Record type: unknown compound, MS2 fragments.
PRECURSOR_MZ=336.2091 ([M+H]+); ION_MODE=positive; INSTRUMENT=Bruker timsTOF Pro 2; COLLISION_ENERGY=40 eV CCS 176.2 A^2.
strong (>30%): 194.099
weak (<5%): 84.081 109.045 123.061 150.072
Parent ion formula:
C18H27FN3O2+
State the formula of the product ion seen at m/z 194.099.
C11H13FNO+
Molecular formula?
C18H26FN3O2
Ring/double-bond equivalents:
7
Structural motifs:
amide; secondary amine; tertiary amine; benzene ring; piperidine; morpholine; aryl fluoride
Write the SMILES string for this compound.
CNC1CCCN(C(=O)C(c2cccc(F)c2)N2CCOCC2)C1
